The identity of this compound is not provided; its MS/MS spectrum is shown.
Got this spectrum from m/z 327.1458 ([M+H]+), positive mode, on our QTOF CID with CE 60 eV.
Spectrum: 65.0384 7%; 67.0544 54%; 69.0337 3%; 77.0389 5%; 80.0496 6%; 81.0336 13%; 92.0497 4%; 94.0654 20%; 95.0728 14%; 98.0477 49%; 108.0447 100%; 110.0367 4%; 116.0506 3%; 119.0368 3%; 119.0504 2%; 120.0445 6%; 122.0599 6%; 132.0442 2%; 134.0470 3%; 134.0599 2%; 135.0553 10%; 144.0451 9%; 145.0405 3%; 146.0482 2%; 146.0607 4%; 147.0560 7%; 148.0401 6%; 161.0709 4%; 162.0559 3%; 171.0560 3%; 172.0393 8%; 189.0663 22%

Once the [M+H]+ adduct is accounted for, M = 327.1458 - 1.0073 = 326.1385 Da.
Note: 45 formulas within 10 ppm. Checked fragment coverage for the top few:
C10H18N10OS -0.2 ppm, 100%
C17H18N4O3 +1.9 ppm, 100%
C12H19ClN8O +4.6 ppm, 99%
C11H19N8O2P +5.1 ppm, 100%
C10H15FN10O2 +6.7 ppm, 100%
Candidate C17H18N4O3 preferred (+1.9 ppm, RDBE 11); candidates such as C10H18N10OS achieve the same coverage only with more heteroatom kinds.
Taking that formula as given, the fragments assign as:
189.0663 C10H9N2O2+, loss of C7H10N2O
172.0393 C10H6NO2+, loss of C7H13N3O
147.0560 C8H7N2O+, loss of C9H12N2O2
135.0553 C7H7N2O+, loss of C10H12N2O2
108.0447 C6H6NO+, loss of C11H13N3O2
98.0477 C4H6N2O+, loss of C13H13N2O2
95.0728 C6H9N+, loss of C11H10N3O3
94.0654 C6H8N+, loss of C11H11N3O3
67.0544 C5H7+, loss of C12H12N4O3
Fragment-to-structure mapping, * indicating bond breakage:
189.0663 *c1ccc(OCc2nnc(C)o2)cc1
135.0553 *NC(=O)C1(C#N)CCCC1
108.0447 *Nc1ccc(O*)cc1
98.0477 *Cc1nnc(C)o1
Result: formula C17H18N4O3, SMILES Cc1nnc(COc2ccc(NC(=O)C3(C#N)CCCC3)cc2)o1
